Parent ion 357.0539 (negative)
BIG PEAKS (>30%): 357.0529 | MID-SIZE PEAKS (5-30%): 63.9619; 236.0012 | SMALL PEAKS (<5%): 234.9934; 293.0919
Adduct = [M-H]-
Neutral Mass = 358.0623
Formula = C17H14N2O5S
Precursor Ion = C17H13N2O5S-
Fragments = 236.0012 C10H6NO4S-, 63.9619 O2S-
Class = Naphthalene sulfonic acids and derivatives
Smiles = Cc1ccc(O)c(N=Nc2c(O)cc(S(=O)(=O)O)c3ccccc23)c1
Name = Calmagite
Instrument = Orbitrap ID-X
Collision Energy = NCE 20%
